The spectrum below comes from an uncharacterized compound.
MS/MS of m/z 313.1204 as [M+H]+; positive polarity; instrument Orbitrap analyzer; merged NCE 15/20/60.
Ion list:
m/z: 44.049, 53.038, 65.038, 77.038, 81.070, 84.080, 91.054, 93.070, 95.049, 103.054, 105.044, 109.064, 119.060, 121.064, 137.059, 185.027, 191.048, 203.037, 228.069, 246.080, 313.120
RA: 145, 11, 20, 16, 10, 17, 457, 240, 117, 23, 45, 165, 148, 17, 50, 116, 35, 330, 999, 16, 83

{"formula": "C14H20N2O4S", "smiles": "c1(OC)ccc(C)cc1S(=O)(=O)N(C)CC(=O)NC1CC1"}
